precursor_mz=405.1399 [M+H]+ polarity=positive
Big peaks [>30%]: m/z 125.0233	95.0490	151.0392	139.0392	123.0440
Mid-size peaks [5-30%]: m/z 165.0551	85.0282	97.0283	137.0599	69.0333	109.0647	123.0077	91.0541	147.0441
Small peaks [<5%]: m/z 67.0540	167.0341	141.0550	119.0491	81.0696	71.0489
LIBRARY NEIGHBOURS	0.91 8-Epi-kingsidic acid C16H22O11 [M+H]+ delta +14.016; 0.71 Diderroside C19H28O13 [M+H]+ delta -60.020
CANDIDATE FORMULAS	C19H18F6N2O (+0.7 ppm), C17H24O11 (+1.9 ppm), C14H28Cl2FN4O2P (+3.8 ppm); 84 CHNOPSFCl formulas within 5 ppm
FORMULA	C17H24O11
FRAGMENTS	165.0551 C9H9O3+; 151.0392 C8H7O3+; 139.0392 C7H7O3+; 125.0233 C6H5O3+; 123.0440 C7H7O2+; 97.0283 C5H5O2+; 95.0490 C6H7O+; 85.0282 C4H5O2+
CLASS	Prenol lipids / Terpene glycosides
NP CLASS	Terpenoids; Monoterpenoids
SMILES	COC(=O)C1=COC(OC2OC(CO)C(O)C(O)C2O)C2C(C)CC(=O)C12O
NAME	Hastatoside
MAIN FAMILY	Verbenaceae
INSTRUMENT	Orbitrap ID-X
COLLISION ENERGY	NCE 60%
